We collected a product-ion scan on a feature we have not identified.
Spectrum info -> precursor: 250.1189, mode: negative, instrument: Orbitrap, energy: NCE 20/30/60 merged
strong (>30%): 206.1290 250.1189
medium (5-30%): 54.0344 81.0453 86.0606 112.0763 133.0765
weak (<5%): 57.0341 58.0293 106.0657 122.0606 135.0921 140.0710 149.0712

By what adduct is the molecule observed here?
[M-H]-
What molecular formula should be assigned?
C12H17N3O3
Groups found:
carboxylic acid; lactam; pyrazole
Candidate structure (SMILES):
CCN1C(=O)CCC(C(=O)O)C1c1cnn(C)c1
What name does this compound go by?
1-ethyl-2-(1-methyl-1H-pyrazol-4-yl)-6-oxopiperidine-3-carboxylic acid
